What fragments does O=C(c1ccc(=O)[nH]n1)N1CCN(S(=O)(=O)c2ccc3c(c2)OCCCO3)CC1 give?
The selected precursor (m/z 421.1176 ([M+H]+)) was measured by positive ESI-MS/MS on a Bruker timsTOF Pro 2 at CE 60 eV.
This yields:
| mass | norm. int. [%] | Annotation |
| ---: | ---: | ---: |
| 77.0389 | 16 | C6H5+ |
| 84.0685 | 7 | C4H8N2+ |
| 91.0542 | 13 | C7H7+ |
| 93.0340 | 7 | C6H5O+ |
| 107.0130 | 100 | C6H3O2+ |
| 121.0290 | 7 | C7H5O2+ |
| 123.0193 | 10 | C5H3N2O2+ |
| 149.0601 | 41 | C9H9O2+ |
CCS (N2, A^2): 198.0
